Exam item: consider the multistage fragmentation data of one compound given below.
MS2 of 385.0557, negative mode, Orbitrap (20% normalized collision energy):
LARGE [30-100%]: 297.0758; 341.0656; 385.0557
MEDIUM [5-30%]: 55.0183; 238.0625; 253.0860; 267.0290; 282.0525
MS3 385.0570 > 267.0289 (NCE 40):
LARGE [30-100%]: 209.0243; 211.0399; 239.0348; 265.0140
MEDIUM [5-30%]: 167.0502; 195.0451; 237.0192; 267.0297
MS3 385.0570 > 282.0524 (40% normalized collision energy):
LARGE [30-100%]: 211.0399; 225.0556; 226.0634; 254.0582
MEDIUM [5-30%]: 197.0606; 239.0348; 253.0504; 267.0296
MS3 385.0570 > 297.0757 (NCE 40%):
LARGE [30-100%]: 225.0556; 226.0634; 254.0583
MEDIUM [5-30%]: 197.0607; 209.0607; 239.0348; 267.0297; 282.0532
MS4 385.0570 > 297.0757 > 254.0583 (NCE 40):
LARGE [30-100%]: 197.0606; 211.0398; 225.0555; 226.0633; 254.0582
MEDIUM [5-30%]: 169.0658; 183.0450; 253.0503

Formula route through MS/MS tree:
C19H13O9- -(C4H6O4)-> C15H7O5-
C19H13O9- -(C3H3O4)-> C16H10O5-
C19H13O9- -(C2O4)-> C17H13O5- -(C2H3O)-> C15H10O4-
{"adduct": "[M-H]-", "formula": "C19H14O9", "smiles": "COc1cc(C)c2c(c1C=O)Oc1c(c(C)c(O)c3c1C(O)OC3=O)OC2=O", "name": "Stictic acid", "reported_from": "Lobaria pulmonaria, Stereocaulon alpinum, Ramalina siliquosa, Lobaria scrobiculata and 12 more"}
